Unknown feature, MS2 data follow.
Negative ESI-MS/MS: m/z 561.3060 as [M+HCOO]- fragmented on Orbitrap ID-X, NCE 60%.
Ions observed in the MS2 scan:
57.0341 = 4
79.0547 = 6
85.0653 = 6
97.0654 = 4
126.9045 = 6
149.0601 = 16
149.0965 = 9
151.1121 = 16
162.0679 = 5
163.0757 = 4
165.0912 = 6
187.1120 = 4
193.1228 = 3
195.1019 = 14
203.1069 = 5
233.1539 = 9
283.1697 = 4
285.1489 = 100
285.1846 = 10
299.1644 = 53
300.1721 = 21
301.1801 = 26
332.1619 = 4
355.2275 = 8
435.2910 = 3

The [M+HCOO]- assignment implies a neutral mass of 561.3060 - 44.9982 = 516.3078 Da.
How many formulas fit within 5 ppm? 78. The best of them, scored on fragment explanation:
C29H39F3N4O +0.4 ppm, 98%
C30H44O7 -1.8 ppm, 98%
C27H44N6S2 +1.8 ppm, 98%
Result: C30H44O7 (-1.8 ppm, RDBE 9). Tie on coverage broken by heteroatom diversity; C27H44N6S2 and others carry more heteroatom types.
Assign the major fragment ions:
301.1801 C19H25O3-, loss of C12H20O6
300.1721 C19H24O3-, loss of C12H21O6
299.1644 C19H23O3-, loss of C12H22O6
285.1489 C18H21O3-, loss of C13H24O6
151.1121 C10H15O-, loss of C21H30O8
Fragmentation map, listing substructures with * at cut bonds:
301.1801 *C1(C)CC(=O)C2=C(C(O)CC3C(C)(C)C(=O)CCC23C)C1(*)C
300.1721 *C1(C)CC(=O)C2=C(C(O)CC3C(C)(C)C(=O)CCC23C)C1(*)C
299.1644 *C1(C)CC(=O)C2=C(C(O)CC3C(C)(C)C(=O)CCC23C)C1(*)C
151.1121 *CC1C(*)(C)CCC(=O)C1(C)C
On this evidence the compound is Ganoderic acid A (C30H44O7), SMILES CC(CC(=O)CC(C)C1CC(O)C2(C)C3=C(C(=O)CC12C)C1(C)CCC(=O)C(C)(C)C1CC3O)C(=O)O.
NPClassifier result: Terpenoids > Triterpenoids
